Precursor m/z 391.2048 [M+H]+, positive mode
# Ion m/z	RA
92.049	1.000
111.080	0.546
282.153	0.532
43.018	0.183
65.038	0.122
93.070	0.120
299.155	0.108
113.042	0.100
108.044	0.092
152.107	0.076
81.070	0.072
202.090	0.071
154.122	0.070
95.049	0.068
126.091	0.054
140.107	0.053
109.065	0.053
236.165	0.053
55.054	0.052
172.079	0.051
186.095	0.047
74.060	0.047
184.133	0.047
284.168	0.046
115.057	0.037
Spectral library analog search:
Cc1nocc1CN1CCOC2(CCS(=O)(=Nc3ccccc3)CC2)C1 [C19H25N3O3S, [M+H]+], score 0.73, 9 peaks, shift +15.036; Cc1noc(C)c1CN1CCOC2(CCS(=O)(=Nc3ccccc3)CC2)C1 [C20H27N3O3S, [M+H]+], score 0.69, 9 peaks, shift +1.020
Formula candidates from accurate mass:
C21H30N2O3S (-0.5 ppm), C19H24F2N6O (-1.1 ppm), C13H32ClFN6O2S (-1.2 ppm), C15H31N6O2PS (+2.2 ppm), C29H26O (-2.2 ppm); 42 CHNOPSFCl formulas within 5 ppm
Which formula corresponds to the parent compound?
C21H30N2O3S
Key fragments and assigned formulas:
282.153 C15H24NO2S+, 111.080 C7H11O+, 92.049 C6H6N+, 65.038 C5H5+, 43.018 C2H3O+
Fragment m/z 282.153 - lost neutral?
C6H7NO
What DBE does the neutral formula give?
8
Putative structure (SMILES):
CC12CC(CN3CCOC4(CCS(=O)(=Nc5ccccc5)CC4)C3)(CO1)C2
MS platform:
Orbitrap ID-X
CE:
NCE 45%
